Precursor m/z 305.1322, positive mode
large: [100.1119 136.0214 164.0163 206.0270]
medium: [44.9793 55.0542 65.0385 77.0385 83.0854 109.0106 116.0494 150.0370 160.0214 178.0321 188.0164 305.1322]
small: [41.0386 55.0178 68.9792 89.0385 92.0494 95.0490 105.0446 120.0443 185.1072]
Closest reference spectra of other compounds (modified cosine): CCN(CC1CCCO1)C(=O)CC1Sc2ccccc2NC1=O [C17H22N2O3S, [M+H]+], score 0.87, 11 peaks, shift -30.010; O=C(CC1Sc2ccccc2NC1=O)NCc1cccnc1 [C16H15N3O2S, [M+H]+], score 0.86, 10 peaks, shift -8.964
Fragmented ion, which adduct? [M+H]+
Neutral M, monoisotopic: 304.1245
What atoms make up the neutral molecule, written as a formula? C16H20N2O2S
Q: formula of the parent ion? C16H21N2O2S+
What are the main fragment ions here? 206.0270 C10H8NO2S+; 164.0163 C8H6NOS+; 136.0214 C7H6NS+; 109.0106 C6H5S+; 100.1119 C6H14N+
Rings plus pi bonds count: 8
Compound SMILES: O=C(CC1Sc2ccccc2NC1=O)NC1CCCCC1
Instrument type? Orbitrap ID-X, MSn scans merged into one pseudo-MS2
CE: merged NCE 20/30/40/60
